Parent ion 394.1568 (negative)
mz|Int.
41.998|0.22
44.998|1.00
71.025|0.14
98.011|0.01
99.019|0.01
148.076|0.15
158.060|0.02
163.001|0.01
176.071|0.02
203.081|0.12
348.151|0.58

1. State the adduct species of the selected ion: [M+HCOO]-
2. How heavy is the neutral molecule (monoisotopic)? 349.1602
3. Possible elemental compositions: C24H19N3 (+2.0 ppm), C17H29Cl2NO2 (+3.0 ppm), C8H19F4N9O2 (-3.4 ppm), C18H21F2N3O2 (-4.5 ppm); 25 CHNOPSFCl formulas within 5 ppm
4. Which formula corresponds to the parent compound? C18H21F2N3O2
5. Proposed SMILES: O=C(CCc1ccccc1)NCc1nc(C2CCC(F)(F)CC2)no1
6. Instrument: Orbitrap ID-X, MSn scans merged into one pseudo-MS2
7. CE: stepped or merged NCE 15/20/40/60
